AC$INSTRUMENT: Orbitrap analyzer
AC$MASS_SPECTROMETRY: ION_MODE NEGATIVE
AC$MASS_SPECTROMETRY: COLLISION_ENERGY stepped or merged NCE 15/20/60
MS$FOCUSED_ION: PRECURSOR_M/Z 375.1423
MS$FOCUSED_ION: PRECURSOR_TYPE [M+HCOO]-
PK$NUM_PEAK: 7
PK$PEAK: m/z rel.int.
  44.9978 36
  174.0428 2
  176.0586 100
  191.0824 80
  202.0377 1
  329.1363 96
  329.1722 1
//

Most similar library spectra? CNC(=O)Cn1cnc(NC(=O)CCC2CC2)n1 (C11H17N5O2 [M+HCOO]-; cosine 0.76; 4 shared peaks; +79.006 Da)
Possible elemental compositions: C15H18N6O3 (+0.2 ppm), C11H23FN2O8 (+0.8 ppm), C12H22ClF3N4O (+2.0 ppm); 29 CHNOPSFCl formulas within 5 ppm
Molecular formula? C15H18N6O3
Fragmentation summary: 329.1363 C15H17N6O3-, 191.0824 C10H11N2O2-
What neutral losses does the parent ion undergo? CH2O2 (formic acid from the adduct) to 329.1363
Which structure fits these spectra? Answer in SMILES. COc1cc2c(cc1NC(=O)NCc1cnn(C)n1)NC(=O)CC2
